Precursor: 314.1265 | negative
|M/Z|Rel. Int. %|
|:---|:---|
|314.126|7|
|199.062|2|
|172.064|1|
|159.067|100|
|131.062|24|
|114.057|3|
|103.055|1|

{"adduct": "[M-H]-", "candidate_formulas": "C8H23ClN7O2P (-0.5 ppm), C15H17N5O3 (+2.0 ppm), C11H22FNO8 (+2.6 ppm), C15H25NO2S2 (+3.5 ppm); 36 CHNOPSFCl formulas within 10 ppm", "formula": "C15H17N5O3", "smiles": "Cc1ccc(-c2nnn(CC(=O)N3CCCC3C(=O)O)n2)cc1", "name": "1-{2-[5-(4-methylphenyl)-2H-1,2,3,4-tetrazol-2-yl]acetyl}pyrrolidine-2-carboxylic acid", "instrument": "Bruker timsTOF Pro 2", "collision_energy": "20 eV", "ccs": "184.9"}
